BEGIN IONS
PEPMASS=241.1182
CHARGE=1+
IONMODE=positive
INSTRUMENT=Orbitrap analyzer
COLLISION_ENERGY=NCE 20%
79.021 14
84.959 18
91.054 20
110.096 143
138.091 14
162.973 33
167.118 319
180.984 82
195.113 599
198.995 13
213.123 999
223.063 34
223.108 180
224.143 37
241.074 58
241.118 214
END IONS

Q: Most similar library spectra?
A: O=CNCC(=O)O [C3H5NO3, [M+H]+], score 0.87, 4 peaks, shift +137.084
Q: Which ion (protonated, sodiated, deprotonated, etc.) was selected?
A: [M+H]+
Q: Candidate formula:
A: C11H16N2O4
Q: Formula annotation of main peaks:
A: 213.123 C10H17N2O3+; 195.113 C10H15N2O2+; 167.118 C9H15N2O+
